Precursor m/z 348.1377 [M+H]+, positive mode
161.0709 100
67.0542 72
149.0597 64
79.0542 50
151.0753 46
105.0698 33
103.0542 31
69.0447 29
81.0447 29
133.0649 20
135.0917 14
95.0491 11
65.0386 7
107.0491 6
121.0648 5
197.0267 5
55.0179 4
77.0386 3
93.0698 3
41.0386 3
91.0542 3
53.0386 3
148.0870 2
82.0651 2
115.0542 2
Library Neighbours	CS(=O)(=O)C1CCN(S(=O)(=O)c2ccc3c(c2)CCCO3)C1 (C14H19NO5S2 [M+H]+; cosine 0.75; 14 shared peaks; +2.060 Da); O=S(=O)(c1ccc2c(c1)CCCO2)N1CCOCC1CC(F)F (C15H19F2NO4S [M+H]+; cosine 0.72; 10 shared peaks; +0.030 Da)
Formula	C17H21N3O3S
Fragments	135.0917 C8H11N2+, 133.0649 C9H9O+, 105.0698 C8H9+, 103.0542 C8H7+, 81.0447 C4H5N2+, 79.0542 C6H7+, 69.0447 C3H5N2+, 67.0542 C5H7+
Smiles	CC1Cc2cc(S(=O)(=O)NC3CC(Cn4cccn4)C3)ccc2O1
Instrument	Orbitrap ID-X
Collision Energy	60% (normalized)
